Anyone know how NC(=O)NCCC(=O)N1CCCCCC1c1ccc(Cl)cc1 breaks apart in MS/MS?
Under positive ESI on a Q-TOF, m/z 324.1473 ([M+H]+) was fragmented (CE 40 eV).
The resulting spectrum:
abundant (> 30 %): 125.016 151.032 210.105
less abundant (5–30 %): 264.115
low abundance (≤ 5 %): 115.053 116.062 139.032 165.047 193.079
